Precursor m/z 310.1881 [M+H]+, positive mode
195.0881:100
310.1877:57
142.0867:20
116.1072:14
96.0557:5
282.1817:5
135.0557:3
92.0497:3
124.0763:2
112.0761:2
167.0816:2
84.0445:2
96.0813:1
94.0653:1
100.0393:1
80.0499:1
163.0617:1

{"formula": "C14H23N5O3", "fragments": "195.0881 C8H11N4O2+, 142.0867 C7H12NO2+, 135.0557 C7H7N2O+, 116.1072 C6H14NO+, 96.0557 C4H6N3+", "smiles": "COC1CN(C(=O)N2CC(C)OC(C)C2)CC1c1c[nH]nn1", "instrument": "Bruker timsTOF Pro 2", "collision_energy": "20 eV", "ccs": "174.2"}
